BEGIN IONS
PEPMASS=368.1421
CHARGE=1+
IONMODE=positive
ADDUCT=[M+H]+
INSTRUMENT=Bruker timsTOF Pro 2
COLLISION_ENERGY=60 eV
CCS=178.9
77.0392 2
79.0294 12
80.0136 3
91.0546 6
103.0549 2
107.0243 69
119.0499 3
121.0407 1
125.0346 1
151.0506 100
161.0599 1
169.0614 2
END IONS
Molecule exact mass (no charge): 367.1344. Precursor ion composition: C17H20F2N3O4+. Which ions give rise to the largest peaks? 151.0506 C7H7N2O2+; 107.0243 C5H3N2O+; 91.0546 C7H7+; 80.0136 C4H2NO+; 79.0294 C4H3N2+. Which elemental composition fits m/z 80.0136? C4H2NO+. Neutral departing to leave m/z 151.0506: C10H13F2NO2. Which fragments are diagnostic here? 91.0546 = benzyl/tropylium. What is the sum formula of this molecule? C17H19F2N3O4. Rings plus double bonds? 9. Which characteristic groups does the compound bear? amide, methoxy, benzene ring, imidazole. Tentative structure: COc1ccc(CCNC(=O)c2cn3c(n2)COCC3)cc1OC(F)F. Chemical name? N-{2-[3-(difluoromethoxy)-4-methoxyphenyl]ethyl}-5H,6H,8H-imidazo[2,1-c][1,4]oxazine-2-carboxamide.
